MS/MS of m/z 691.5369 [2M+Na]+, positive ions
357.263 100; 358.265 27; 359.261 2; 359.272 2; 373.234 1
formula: C19H34N4O
instrument: Bruker timsTOF Pro 2
collision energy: 40 eV
ccs: 275.1
